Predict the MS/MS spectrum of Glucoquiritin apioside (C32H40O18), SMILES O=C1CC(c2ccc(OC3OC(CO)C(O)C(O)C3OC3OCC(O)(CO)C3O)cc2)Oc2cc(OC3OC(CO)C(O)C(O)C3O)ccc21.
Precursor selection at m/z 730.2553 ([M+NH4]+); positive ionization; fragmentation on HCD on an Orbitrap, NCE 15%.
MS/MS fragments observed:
large [30-100%]: 257.0811 419.1346.
